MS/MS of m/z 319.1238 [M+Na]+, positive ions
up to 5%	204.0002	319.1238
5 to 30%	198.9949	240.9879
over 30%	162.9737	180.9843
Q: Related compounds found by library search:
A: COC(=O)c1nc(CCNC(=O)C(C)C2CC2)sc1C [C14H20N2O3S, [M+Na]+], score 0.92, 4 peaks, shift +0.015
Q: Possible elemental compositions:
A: C10H24N4O2S2 (+1.7 ppm), C15H18F2N2O2 (+3.2 ppm), C15H21FN2OS (-4.3 ppm); 13 CHNOPSFCl formulas within 5 ppm
Q: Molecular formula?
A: C15H18F2N2O2
Q: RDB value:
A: 7
Q: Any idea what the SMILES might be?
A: O=C(CCc1cccc(F)c1F)NC1CCCCNC1=O
Q: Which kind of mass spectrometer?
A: Orbitrap ID-X
Q: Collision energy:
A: NCE 20%
